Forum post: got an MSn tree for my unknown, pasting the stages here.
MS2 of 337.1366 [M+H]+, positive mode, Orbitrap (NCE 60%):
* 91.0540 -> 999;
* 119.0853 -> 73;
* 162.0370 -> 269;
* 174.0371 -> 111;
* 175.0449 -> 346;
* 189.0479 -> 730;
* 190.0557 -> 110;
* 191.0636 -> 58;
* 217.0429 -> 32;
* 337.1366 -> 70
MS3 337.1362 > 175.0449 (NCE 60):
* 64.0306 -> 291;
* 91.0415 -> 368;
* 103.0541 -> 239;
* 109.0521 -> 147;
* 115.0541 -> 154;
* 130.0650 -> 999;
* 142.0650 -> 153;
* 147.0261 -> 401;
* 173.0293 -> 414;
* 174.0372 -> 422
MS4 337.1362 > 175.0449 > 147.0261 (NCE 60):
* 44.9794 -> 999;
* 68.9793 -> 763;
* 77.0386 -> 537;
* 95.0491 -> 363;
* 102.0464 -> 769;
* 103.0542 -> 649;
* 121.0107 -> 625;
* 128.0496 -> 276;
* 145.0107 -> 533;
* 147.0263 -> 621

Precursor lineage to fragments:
C20H21N2OS+ -(C10H12NO)-> C10H9NS+ -(CH2N)-> C9H7S+
1. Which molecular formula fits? C20H20N2OS
2. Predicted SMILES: c1ccsc1-c1cc(CNC(=O)C(CC)c2ccccc2)ccn1
